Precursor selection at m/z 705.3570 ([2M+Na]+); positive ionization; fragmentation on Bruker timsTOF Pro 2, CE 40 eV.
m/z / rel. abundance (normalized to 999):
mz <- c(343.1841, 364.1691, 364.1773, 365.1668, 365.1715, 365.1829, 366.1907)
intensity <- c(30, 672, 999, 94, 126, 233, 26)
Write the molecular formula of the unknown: C18H23N5O2
Q: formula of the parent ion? C36H46N10NaO4+
